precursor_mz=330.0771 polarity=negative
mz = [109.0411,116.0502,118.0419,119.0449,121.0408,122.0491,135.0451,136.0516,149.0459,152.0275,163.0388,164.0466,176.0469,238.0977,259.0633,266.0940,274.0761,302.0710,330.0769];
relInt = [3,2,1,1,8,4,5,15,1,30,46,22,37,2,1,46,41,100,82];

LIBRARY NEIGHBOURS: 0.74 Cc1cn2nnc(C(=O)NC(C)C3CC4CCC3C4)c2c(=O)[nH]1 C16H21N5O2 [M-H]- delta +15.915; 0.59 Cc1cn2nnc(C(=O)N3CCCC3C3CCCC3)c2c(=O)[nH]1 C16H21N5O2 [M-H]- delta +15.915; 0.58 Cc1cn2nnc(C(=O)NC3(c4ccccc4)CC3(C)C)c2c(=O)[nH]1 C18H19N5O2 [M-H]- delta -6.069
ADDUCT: [M-H]-
FORMULA: C15H14ClN5O2
PRECURSOR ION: C15H13ClN5O2-
FRAGMENTS: 152.0275 C8H7ClN-
RDBE: 11
SMILES: c1(=O)[nH]c(C)cn2nnc(C(=O)NCCc3ccccc3Cl)c12
INSTRUMENT: Bruker timsTOF Pro 2
COLLISION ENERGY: 20 eV
CCS: 176.5
